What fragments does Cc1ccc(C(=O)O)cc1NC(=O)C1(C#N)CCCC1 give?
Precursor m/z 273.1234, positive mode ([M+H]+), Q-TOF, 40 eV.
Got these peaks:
strong at m/z 160.0375 200.1090.
medium at m/z 67.0550 79.0539 81.0586 94.0671 106.0650 107.0499 120.0448 133.0519 134.0605 156.0807 172.0781 172.1124 186.0950 213.0680.
Ion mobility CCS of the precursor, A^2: 166.8
